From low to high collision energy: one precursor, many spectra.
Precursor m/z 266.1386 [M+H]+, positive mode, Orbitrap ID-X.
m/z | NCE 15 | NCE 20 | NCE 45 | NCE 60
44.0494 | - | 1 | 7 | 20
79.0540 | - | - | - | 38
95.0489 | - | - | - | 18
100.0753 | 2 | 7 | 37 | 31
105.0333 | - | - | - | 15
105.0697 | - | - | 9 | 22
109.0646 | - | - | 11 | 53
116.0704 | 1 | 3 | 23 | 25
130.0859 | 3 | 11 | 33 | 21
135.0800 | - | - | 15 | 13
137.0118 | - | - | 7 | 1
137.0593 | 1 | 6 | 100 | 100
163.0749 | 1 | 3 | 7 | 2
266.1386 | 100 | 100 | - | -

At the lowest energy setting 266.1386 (C14H20NO4+) is the base peak; at the highest, 137.0593 (C8H9O2+) is.
Major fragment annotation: 137.0593 C8H9O2+; 135.0800 C9H11O+; 130.0859 C6H12NO2+; 116.0704 C5H10NO2+; 109.0646 C7H9O+; 105.0697 C8H9+; 105.0333 C7H5O+; 100.0753 C5H10NO+. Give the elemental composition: C14H19NO4. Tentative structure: COc1ccc2c(c1)CC(CN1CC(O)C(O)C1)O2.
